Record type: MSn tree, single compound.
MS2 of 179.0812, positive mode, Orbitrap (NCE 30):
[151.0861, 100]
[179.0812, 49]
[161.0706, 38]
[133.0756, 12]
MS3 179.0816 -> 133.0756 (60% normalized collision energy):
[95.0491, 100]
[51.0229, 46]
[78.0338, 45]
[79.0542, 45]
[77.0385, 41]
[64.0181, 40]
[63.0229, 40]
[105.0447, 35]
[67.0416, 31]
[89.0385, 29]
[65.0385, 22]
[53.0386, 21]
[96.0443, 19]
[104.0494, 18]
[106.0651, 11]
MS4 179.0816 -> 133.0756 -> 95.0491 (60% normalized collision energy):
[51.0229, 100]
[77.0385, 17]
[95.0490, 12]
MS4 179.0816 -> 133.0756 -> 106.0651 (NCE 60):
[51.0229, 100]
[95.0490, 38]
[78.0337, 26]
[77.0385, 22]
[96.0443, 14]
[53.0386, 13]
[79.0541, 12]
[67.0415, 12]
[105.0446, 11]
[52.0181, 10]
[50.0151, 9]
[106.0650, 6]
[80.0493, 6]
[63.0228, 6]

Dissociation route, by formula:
C9H11N2O2+ -(CH2O2)-> C8H9N2+ -(CHN)-> C7H8N+
Adduct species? [M+H]+. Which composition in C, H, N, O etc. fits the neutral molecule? C9H10N2O2. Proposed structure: C1CCNc2ccc(C(=O)O)nc21. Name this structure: 5,6,7,8-tetrahydro-1,5-naphthyridine-2-carboxylic acid.
